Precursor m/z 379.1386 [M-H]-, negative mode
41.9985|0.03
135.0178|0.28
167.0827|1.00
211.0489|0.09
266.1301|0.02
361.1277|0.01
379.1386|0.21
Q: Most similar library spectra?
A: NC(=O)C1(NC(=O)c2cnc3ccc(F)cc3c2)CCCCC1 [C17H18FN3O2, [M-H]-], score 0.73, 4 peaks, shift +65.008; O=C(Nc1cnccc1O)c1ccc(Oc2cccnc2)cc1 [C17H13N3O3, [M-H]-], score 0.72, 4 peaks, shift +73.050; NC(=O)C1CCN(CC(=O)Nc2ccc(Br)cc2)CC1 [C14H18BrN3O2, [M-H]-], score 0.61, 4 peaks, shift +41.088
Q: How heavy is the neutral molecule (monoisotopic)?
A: 380.1460
Q: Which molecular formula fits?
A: C18H19F3N4O2
Q: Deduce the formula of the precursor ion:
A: C18H18F3N4O2-
Q: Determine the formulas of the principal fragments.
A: 211.0489 C10H6F3N2-; 167.0827 C8H11N2O2-; 135.0178 C4H2F3N2-
Q: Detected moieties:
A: amide, benzene ring, pyrazole, trifluoromethyl
Q: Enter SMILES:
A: CNC(=O)C1(NC(=O)c2cccc(-n3nccc3C(F)(F)F)c2)CCCC1
Q: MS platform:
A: Orbitrap ID-X
Q: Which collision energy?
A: NCE 30%
